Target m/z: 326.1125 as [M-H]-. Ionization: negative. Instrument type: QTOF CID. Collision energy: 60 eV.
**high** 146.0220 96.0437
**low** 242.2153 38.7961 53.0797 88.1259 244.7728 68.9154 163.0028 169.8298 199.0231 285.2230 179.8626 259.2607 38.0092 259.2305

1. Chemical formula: C15H16F3N3O2
2. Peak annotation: 146.0220 C6H3F3N-, 96.0437 C5H6NO-
3. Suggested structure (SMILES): Cc1noc(C)c1C(C)(C)NC(=O)c1ccc(C(F)(F)F)nc1
